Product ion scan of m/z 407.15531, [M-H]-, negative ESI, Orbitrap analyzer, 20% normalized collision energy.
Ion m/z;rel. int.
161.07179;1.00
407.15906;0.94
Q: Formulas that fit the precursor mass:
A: C22H24N4O2S (+1.4 ppm), C13H28Cl2F2N6O2 (+1.7 ppm), C18H30Cl2F4O (+3.9 ppm), C17H30ClF4O2P (+4.4 ppm); 77 CHNOPSFCl formulas within 5 ppm
Q: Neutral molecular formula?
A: C22H24N4O2S
Q: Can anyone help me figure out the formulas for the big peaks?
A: 161.07179 C9H9N2O-
Q: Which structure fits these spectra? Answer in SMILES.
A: CC(C)c1ccc(-c2nc(C(=O)NCCC(=O)NCc3cccnc3)cs2)cc1
